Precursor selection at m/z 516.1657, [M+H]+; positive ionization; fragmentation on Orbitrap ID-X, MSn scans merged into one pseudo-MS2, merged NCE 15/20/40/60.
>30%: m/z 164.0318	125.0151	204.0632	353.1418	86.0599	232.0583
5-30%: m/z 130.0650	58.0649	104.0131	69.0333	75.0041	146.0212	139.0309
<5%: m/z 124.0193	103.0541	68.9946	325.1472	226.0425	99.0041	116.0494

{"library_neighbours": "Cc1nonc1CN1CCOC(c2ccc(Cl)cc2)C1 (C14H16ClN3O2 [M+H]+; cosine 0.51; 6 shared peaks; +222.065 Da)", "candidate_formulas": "C20H27F2N7O3S2 (-0.1 ppm), C27H25ClF3N3O2 (-0.6 ppm), C25H29F4NO2S2 (+1.6 ppm); 206 CHNOPSFCl formulas within 5 ppm", "formula": "C27H25ClF3N3O2", "fragments": "204.0632 C9H9F3NO+, 164.0318 C6H5F3NO+, 125.0151 C7H6Cl+", "smiles": "c1cc(OC(C)(C)C(=O)NC(C)C(Cc2ccc(Cl)cc2)c2cccc(C#N)c2)ncc1C(F)(F)F"}
